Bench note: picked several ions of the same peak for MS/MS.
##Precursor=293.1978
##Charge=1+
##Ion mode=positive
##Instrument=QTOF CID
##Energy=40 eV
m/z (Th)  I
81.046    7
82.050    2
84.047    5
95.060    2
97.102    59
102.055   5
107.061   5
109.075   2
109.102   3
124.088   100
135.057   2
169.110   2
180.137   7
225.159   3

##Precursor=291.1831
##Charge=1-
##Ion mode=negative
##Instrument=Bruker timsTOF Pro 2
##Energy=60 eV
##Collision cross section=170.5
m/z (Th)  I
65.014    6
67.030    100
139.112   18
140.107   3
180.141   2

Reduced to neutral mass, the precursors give 292.1905 from 293.1978 as [M+H]+; 292.1904 from 291.1831 as [M-H]-.
{"formula": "C15H24N4O2", "fragments": "from the [M-H]- precursor, 67.030 C3H3N2-, 65.014 C3HN2-", "name": "2-(cycloheptylformamido)-2-methyl-3-(1H-pyrazol-1-yl)propanamide", "smiles": "n1(CC(C)(NC(=O)C2CCCCCC2)C(N)=O)cccn1"}
